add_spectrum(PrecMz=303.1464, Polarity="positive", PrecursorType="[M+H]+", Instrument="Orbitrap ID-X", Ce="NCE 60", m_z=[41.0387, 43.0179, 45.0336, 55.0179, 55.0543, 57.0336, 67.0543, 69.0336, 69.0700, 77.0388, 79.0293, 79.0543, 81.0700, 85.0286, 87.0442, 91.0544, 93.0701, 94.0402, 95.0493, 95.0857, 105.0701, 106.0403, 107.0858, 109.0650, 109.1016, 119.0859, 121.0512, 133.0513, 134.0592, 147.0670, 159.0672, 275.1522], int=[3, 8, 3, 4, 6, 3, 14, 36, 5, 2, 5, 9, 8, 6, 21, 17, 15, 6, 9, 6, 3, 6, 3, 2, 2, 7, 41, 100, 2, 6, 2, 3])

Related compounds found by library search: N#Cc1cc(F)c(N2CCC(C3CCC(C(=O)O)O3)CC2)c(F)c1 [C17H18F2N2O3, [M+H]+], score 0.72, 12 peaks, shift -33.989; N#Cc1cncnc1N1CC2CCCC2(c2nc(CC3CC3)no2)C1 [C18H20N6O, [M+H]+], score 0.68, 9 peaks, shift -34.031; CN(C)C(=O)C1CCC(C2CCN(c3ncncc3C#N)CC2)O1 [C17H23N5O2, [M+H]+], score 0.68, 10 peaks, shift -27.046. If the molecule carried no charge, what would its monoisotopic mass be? 302.1379. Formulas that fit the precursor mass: C15H18N4O3 (+4.1 ppm), C11H23FO8 (+4.7 ppm), C13H20F2N4S (+4.8 ppm), C15H18F4N2 (-4.9 ppm); 16 CHNOPSFCl formulas within 5 ppm. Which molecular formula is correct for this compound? C15H18N4O3. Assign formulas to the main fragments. 133.0513 C6H5N4+; 121.0512 C5H5N4+; 69.0336 C4H5O+. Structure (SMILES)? N#Cc1cncnc1N1CCC(C2CCC(C(=O)O)O2)CC1.
